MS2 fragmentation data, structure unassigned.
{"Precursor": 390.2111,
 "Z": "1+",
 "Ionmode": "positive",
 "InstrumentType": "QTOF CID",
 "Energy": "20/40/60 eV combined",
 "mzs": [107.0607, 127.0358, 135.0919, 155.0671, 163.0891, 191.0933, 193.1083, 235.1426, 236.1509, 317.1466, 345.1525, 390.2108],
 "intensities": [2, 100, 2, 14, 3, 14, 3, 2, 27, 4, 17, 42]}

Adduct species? [M+H]+. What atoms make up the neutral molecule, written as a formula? C20H25F2N5O. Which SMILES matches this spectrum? Fc1ccc(C(CC)N2CCN(c3ccc(C(=O)N(C)C)nn3)CC2)c(F)c1. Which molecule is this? 6-{4-[1-(2,4-difluorophenyl)propyl]piperazin-1-yl}-N,N-dimethylpyridazine-3-carboxamide.
